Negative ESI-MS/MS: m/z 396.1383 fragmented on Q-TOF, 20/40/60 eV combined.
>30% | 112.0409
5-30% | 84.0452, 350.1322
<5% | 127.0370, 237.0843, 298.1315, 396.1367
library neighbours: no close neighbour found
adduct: [M+HCOO]-
candidate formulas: C17H19F2N3O3 (+1.8 ppm), C14H23ClF5NO (+3.6 ppm), C12H19F6N3O2 (+5.6 ppm), C10H16F3N9O2 (+6.2 ppm), C12H25F4N3S2 (-7.1 ppm); 65 CHNOPSFCl formulas within 10 ppm
formula: C17H19F2N3O3
fragments: 350.1322 C17H18F2N3O3-; 237.0843 C12H11F2N2O-; 112.0409 C5H6NO2-; 84.0452 C4H6NO-
smiles: CNC(=O)C1CC(=O)N(C2CN(C(=O)Cc3cc(F)ccc3F)C2)C1
